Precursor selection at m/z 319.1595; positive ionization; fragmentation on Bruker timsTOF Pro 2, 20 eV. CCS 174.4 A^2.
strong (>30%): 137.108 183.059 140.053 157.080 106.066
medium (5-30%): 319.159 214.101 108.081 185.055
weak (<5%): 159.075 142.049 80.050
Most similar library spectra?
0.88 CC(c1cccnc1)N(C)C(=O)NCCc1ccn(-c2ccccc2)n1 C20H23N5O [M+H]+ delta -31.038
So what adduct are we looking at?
[M+H]+
Chemical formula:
C16H22N4OS
Major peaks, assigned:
183.059 C8H11N2OS+; 157.080 C7H13N2S+; 140.053 C7H10NS+; 137.108 C8H13N2+; 106.066 C7H8N+
Structure, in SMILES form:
CC(C)c1nc(CNC(=O)N(C)C(C)c2cccnc2)cs1
